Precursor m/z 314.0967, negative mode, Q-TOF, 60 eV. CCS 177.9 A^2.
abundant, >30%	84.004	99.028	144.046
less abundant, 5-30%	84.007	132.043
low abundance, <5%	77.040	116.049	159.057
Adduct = [M-H]-
Neutral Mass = 315.1041
Formula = C16H17N3O2S
Fragments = 144.046 C9H6NO-, 84.007 C3H2NO2-
Groups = amide; lactam; benzene ring; thiazole
Smiles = N(C(=O)c1scnc1C(C)C)C1Cc2ccccc2NC1=O
